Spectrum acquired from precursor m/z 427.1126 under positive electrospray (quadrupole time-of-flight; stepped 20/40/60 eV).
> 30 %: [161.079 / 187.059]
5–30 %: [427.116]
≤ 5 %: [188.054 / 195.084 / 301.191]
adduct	[M+Na]+
formula	C18H18F2N6OS
smiles	Cc1nc(NC(=O)NCc2nnc3n2CCC3)sc1Cc1ccc(F)cc1F
